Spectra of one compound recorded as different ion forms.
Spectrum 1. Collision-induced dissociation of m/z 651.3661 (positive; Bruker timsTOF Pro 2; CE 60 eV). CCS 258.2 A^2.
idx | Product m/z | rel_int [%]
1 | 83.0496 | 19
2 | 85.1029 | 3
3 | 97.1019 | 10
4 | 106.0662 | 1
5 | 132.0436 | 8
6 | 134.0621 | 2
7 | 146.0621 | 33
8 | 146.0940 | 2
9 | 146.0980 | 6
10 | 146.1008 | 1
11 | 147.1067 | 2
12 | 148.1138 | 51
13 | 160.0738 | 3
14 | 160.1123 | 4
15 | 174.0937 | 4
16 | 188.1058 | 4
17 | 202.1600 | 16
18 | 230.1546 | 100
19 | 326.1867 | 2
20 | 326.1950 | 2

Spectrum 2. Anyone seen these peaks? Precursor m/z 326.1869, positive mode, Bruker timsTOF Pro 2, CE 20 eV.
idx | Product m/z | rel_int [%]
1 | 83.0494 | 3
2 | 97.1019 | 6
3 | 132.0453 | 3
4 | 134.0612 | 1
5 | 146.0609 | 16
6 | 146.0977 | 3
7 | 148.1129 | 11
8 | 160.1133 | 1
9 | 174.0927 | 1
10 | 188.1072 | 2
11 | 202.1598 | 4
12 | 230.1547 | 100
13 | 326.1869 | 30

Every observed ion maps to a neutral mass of 325.1794 from 651.3661 as [2M+H]+, 325.1796 from 326.1869 as [M+H]+.
{"formula": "C19H23N3O2", "fragments": "from the [M+H]+ precursor, 230.1547 C15H20NO+, 202.1598 C14H20N+, 148.1129 C10H14N+, 146.0609 C9H8NO+, 97.1019 C7H13+", "smiles": "c1cc(Cn2cccnc2=O)cc(NC(=O)C2C(C)(C)C2(C)C)c1", "name": "2,2,3,3-tetramethyl-N-{3-[(2-oxo-1,2-dihydropyrimidin-1-yl)methyl]phenyl}cyclopropane-1-carboxamide"}
